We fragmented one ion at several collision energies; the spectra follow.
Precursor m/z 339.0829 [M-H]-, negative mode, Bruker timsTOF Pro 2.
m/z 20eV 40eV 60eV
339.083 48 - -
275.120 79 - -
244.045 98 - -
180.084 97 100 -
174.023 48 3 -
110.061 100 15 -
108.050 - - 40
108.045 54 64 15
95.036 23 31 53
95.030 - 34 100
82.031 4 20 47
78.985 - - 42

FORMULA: C15H17FN2O4S
SMILES: Cc1cc(CS(=O)(=O)CC(=O)NC(C)c2ccc(F)cc2)no1
